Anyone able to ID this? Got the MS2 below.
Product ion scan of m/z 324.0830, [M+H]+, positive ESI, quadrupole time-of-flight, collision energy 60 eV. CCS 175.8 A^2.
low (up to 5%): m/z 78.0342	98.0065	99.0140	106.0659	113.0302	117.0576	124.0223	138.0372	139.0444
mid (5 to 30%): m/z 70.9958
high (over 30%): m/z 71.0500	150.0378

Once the [M+H]+ adduct is accounted for, M = 324.0830 - 1.0073 = 323.0757 Da.
Formula: C16H18ClNO2S, +3.2 ppm, RDBE 8 (one of 75 candidates at 10 ppm).
Formulas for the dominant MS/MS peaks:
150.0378 C8H8NS+, loss of C8H11ClO2
99.0140 C4H5NS+, loss of C12H14ClO2
71.0500 C4H7O+, loss of C12H12ClNOS
Pieces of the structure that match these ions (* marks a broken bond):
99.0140 *Cc1csc(*)n1
71.0500 *C1CCCO1
Result: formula C16H18ClNO2S, SMILES C(C)c1cc(OCc2csc(C3CCCO3)n2)ccc1Cl
